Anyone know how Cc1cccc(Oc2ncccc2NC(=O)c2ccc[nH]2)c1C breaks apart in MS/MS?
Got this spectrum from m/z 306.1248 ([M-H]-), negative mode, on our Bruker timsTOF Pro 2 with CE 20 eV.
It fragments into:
S [>30%]	121.0660 [C8H9O-]	184.0515 [C10H6N3O-]	213.1033 [C13H13N2O-]
M [5-30%]	306.1252 [C18H16N3O2-]
W [<5%]	262.1333 [C17H16N3-]
